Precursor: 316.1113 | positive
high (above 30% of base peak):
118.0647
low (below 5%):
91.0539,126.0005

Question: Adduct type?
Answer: [M+H]+
Question: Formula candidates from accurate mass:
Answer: C16H17N3O2S (-0.4 ppm), C15H19ClFNO3 (+0.9 ppm), C12H20ClF2NO4 (-2.8 ppm), C13H15F2N3O4 (+3.1 ppm), C9H14FN9OS (+4.5 ppm); 24 CHNOPSFCl formulas within 5 ppm
Question: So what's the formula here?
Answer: C16H17N3O2S
Question: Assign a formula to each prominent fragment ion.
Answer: 118.0647 C8H8N+; 91.0539 C7H7+
Question: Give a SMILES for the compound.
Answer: CCNC(=O)C1Cc2ccccc2N1C(=O)Nc1cccs1
Question: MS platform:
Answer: Orbitrap ID-X
Question: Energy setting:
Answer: NCE 60
